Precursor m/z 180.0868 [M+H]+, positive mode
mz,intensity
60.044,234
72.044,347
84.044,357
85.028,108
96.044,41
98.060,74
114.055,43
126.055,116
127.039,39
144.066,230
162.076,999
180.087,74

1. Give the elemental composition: C6H13NO5
2. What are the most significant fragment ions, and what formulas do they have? 162.076 C6H12NO4+, 144.066 C6H10NO3+, 126.055 C6H8NO2+, 98.060 C5H8NO+, 85.028 C4H5O2+, 84.044 C4H6NO+, 72.044 C3H6NO+, 60.044 C2H6NO+
3. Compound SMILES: C(=O)C(N)C(O)C(O)C(O)CO
4. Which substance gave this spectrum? (2R,3R,4S,5R)-2-amino-3,4,5,6-tetrahydroxyhexanal
5. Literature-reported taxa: Escherichia coli
6. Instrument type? Orbitrap ID-X
7. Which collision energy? 15% (normalized)
